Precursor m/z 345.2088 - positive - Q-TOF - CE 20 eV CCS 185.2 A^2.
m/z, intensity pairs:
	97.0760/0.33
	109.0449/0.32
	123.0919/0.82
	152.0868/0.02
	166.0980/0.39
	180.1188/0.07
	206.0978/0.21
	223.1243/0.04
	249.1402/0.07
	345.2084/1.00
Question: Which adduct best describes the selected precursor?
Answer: [M+H]+
Question: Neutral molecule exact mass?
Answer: 344.2012
Question: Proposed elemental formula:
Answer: C19H25FN4O
Question: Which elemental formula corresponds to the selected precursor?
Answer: C19H26FN4O+
Question: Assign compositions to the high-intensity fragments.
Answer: 166.0980 C8H12N3O+; 123.0919 C7H11N2+; 97.0760 C5H9N2+
Question: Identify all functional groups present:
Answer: urea; benzene ring; pyrazole; aryl fluoride
Question: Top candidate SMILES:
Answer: n1c(C)c(C(C)NC(=O)N(Cc2ccc(F)cc2)CC2CC2)cn1C
Question: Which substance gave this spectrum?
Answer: 1-(cyclopropylmethyl)-3-[1-(1,3-dimethyl-1H-pyrazol-4-yl)ethyl]-1-[(4-fluorophenyl)methyl]urea
